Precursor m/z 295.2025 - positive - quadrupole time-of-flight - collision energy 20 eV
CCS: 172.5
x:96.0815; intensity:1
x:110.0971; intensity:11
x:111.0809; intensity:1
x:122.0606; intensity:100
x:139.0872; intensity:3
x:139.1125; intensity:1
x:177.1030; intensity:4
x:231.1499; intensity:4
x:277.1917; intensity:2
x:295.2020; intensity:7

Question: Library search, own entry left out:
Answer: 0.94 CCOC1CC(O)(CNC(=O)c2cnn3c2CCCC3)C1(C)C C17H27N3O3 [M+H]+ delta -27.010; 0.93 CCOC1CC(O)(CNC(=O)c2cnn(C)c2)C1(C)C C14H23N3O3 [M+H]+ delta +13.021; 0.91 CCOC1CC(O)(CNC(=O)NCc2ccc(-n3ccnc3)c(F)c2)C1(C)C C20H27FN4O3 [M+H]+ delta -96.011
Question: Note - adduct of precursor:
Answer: [M+H]+
Question: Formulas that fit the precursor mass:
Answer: C14H31O4P (-2.6 ppm), C16H26N2O3 (+3.0 ppm), C13H30N2O3S (-8.5 ppm); 14 CHNOPSFCl formulas within 10 ppm
Question: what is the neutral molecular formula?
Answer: C16H26N2O3
Question: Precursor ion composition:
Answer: C16H27N2O3+
Question: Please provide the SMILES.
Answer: CCOC1CC(O)(CNC(=O)c2ccc(C)n2C)C1(C)C
Question: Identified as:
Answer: N-[(3-ethoxy-1-hydroxy-2,2-dimethylcyclobutyl)methyl]-1,5-dimethyl-1H-pyrrole-2-carboxamide
